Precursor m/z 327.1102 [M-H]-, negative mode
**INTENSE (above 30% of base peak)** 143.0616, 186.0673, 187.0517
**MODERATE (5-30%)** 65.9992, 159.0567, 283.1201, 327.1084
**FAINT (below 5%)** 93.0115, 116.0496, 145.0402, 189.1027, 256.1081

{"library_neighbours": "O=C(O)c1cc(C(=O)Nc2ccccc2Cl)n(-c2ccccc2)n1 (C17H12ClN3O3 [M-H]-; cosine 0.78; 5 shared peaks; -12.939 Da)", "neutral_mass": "328.1172", "formula": "C16H16N4O4", "precursor_ion": "C16H15N4O4-", "name": "5-[(1-methyl-5-oxopyrrolidin-3-yl)carbamoyl]-1-phenyl-1H-pyrazole-3-carboxylic acid", "smiles": "C1C(=O)N(C)CC1NC(=O)c1cc(C(=O)O)nn1-c1ccccc1", "instrument": "Bruker timsTOF Pro 2", "collision_energy": "20 eV", "ccs": "179.0"}
